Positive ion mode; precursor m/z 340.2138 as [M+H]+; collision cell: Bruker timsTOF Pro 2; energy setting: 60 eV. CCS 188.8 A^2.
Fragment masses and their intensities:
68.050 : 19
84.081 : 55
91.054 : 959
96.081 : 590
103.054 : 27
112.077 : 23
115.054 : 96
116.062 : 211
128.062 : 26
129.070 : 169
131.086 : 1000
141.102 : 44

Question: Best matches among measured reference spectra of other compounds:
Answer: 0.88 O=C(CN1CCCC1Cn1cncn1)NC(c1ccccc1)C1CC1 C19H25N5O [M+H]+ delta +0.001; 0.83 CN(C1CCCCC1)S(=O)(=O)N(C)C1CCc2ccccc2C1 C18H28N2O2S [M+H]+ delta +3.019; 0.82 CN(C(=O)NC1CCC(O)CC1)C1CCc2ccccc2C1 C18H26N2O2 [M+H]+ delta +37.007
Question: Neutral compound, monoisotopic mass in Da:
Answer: 339.2059
Question: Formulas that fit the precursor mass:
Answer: C19H25N5O (+1.8 ppm), C17H30N3O2P (-3.1 ppm), C18H30ClN3O (-3.6 ppm), C13H27F2N5O3 (-4.9 ppm), C13H30ClN5O3 (+8.3 ppm); 22 CHNOPSFCl formulas within 10 ppm
Question: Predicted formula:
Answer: C19H25N5O
Question: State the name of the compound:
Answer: N-(1,2,3,4-tetrahydronaphthalen-1-yl)-2-{2-[(1H-1,2,4-triazol-1-yl)methyl]pyrrolidin-1-yl}acetamide
Question: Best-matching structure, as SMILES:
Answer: O=C(CN1CCCC1Cn1cncn1)NC1CCCc2ccccc21
